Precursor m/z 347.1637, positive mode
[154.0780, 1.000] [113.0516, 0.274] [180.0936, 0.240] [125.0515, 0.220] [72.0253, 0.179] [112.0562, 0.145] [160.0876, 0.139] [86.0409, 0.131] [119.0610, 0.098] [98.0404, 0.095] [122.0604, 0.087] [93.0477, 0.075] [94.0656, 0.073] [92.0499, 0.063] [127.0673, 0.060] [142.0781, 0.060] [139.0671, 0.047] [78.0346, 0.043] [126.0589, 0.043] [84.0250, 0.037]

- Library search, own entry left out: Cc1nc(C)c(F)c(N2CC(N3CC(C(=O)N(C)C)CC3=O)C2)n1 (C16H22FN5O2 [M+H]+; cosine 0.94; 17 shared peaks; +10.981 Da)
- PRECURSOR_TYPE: [M+H]+
- Which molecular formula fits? C16H19FN6O2
- Precursor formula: C16H20FN6O2+
- Which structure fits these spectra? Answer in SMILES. Cc1noc(C2CC(=O)N(C3CN(c4nc(C)nc(C)c4F)C3)C2)n1
- Instrument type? Bruker timsTOF Pro 2
- CE: 60 eV
- Collision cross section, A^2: 185.5
